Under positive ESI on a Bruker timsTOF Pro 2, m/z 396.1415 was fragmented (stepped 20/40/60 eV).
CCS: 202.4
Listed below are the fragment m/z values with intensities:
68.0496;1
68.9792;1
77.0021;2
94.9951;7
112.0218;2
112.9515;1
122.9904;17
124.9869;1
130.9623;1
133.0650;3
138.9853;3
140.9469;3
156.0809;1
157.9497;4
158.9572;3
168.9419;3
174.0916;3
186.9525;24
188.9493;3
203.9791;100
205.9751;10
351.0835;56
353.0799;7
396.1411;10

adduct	[M+H]+
neutral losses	C2H7N (dimethylamine or ethylamine) to 351.0835
formula	C18H25N3O3S2
smiles	CCc1ccc(C(CNC(=O)c2sc(S(N)(=O)=O)cc2C)N(C)C)cc1
name	N-[2-(dimethylamino)-2-(4-ethylphenyl)ethyl]-3-methyl-5-sulfamoylthiophene-2-carboxamide
